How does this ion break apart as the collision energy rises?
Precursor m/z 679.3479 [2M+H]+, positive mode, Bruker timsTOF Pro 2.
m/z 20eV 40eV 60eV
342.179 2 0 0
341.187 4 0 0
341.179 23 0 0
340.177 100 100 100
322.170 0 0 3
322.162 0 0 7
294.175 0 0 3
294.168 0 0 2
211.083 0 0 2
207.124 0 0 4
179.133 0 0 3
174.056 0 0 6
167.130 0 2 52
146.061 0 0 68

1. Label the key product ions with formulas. 340.177 C18H22N5O2+; 167.130 C8H15N4+; 146.061 C9H8NO+
2. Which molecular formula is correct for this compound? C18H21N5O2
3. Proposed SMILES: CC(C)c1nnc2n1CCN(C(=O)CN1Cc3ccccc3C1=O)C2
